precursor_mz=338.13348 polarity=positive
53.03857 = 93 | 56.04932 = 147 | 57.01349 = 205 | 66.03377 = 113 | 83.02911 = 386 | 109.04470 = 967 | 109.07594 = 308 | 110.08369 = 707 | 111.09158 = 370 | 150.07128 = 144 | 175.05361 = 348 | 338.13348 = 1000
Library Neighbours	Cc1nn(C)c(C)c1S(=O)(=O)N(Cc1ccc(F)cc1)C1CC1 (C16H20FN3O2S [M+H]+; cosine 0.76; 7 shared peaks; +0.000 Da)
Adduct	[M+H]+
Neutral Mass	337.1260
Candidate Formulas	C16H20FN3O2S (+0.5 ppm), C10H20ClN7O4 (-1.0 ppm), C11H21ClFN7S (+3.1 ppm), C11H20F5N3OS (+4.4 ppm); 29 CHNOPSFCl formulas within 5 ppm
Formula	C16H20FN3O2S
Fragments	111.09158 C6H11N2+, 110.08369 C6H10N2+, 109.04470 C7H6F+
Smiles	Cc1nn(C)c(C)c1S(=O)(=O)N(Cc1ccccc1F)C1CC1
Instrument	Orbitrap ID-X, MSn scans merged into one pseudo-MS2
Collision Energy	NCE 20/40/45/60 merged
